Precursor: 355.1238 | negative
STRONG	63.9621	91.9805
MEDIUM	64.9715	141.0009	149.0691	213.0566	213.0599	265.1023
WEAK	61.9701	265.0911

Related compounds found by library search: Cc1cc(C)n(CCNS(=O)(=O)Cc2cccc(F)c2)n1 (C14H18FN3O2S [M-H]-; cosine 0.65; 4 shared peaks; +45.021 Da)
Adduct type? [M-H]-
Candidate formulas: C18H20N4O2S (+1.1 ppm), C12H22ClF5N2O2 (+5.8 ppm), C18H17FN4O3 (+7.3 ppm); 83 CHNOPSFCl formulas within 10 ppm
Formula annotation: C18H20N4O2S
Product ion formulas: 265.1023 C13H17N2O2S-, 213.0566 C8H11N3O2S-, 91.9805 CH2NO2S-, 64.9715 HO2S-, 63.9621 O2S-, 61.9701 NOS-
Structural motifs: sulfonamide; benzene ring; pyridine; imidazole
Report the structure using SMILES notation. O=S(=O)(Cc1cccc2cccnc12)NCC1CCc2nccn2C1
Instrument: Bruker timsTOF Pro 2
Energy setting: 40 eV
Collision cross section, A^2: 183.8
